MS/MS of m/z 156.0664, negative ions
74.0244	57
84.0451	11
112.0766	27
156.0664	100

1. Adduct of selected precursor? [M-H]-
2. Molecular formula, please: C7H11NO3
3. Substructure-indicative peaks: 74.0244 = glycinate
4. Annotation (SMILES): O=C(O)CNC(=O)C1CCC1
5. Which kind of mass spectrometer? Orbitrap ID-X
6. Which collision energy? NCE 20/30/60 merged
